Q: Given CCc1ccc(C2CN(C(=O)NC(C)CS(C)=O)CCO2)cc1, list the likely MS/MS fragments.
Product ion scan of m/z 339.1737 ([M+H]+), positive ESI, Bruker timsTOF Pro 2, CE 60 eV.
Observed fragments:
n|mass/charge|Height|assignment
1|70.0294|13|C3H4NO+
2|91.0549|38|C7H7+
3|103.0548|14|C8H7+
4|105.0707|27|C8H9+
5|115.0550|18|C9H7+
6|116.0613|10|C9H8+
7|117.0669|57|C4H9N2O2+
8|119.0732|28|
9|119.0863|28|C9H11+
10|128.0502|12|
11|129.0703|15|C10H9+
12|130.0661|59|C9H8N+
13|131.0859|16|C10H11+
14|132.0815|100|C9H10N+
15|143.0734|10|C10H9N+
16|144.0814|28|C10H10N+
17|145.0892|10|C10H11N+
18|147.1047|33|C10H13N+
19|156.0811|23|C11H10N+
20|215.1188|16|C13H15N2O+
